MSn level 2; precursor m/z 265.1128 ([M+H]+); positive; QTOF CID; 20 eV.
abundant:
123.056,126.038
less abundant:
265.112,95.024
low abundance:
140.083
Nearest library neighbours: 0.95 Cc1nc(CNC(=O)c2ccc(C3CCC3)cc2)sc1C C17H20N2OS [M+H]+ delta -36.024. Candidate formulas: C9H14F6N2 (-2.2 ppm), C10H21N2O2PS (-2.3 ppm), C12H16N4OS (+3.9 ppm), C14H14F2N2O (-7.2 ppm); 21 CHNOPSFCl formulas within 10 ppm. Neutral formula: C12H16N4OS. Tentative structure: CCn1cc(C(=O)NCc2nc(C)c(C)s2)cn1.
